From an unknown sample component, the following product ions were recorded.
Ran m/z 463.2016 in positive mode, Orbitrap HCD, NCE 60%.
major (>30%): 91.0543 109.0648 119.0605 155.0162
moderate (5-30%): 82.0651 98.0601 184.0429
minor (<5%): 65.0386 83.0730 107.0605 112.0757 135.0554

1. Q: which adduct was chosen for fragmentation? [M+NH4]+
2. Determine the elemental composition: C22H27N3O5S
3. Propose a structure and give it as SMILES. CCOC(=O)Nc1ccc(NC(=O)C2CCN(S(=O)(=O)c3ccc(C)cc3)CC2)cc1
